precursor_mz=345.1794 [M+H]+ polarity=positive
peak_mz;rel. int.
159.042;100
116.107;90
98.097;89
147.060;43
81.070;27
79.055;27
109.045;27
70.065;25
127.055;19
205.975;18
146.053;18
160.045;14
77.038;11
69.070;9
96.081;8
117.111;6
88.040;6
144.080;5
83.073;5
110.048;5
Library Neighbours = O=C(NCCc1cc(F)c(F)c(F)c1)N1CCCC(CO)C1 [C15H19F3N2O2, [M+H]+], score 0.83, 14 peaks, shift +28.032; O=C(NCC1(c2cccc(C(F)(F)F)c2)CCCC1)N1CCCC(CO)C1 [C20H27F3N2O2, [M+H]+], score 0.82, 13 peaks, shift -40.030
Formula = C17H23F3N2O2
Smiles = CC(Cc1ccccc1C(F)(F)F)NC(=O)N1CCCC(CO)C1
Instrument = Bruker timsTOF Pro 2
Collision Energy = 60 eV
Ccs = 169.7
